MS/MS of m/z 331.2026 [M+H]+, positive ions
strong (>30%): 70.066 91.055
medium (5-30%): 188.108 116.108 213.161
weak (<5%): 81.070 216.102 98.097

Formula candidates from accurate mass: C17H31O4P (-2.0 ppm), C19H26N2O3 (+3.0 ppm), C14H27ClN6O (+5.6 ppm), C19H29ClF2 (+8.3 ppm); 25 CHNOPSFCl formulas within 10 ppm
Formula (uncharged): C19H26N2O3
Major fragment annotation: 213.161 C11H21N2O2+; 188.108 C12H14NO+; 116.108 C6H14NO+; 91.055 C7H7+; 70.066 C4H8N+
Hallmark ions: 91.055 = benzyl/tropylium; 70.066 = pyrrolinium (proline/pyrrolidine immonium)
Deduced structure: O=C(NCC1(CO)CCC1)C1CCCN1C(=O)Cc1ccccc1
Proper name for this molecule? N-{[1-(hydroxymethyl)cyclobutyl]methyl}-1-(2-phenylacetyl)pyrrolidine-2-carboxamide
MS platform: Bruker timsTOF Pro 2
Collision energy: 40 eV
Collision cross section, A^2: 181.4
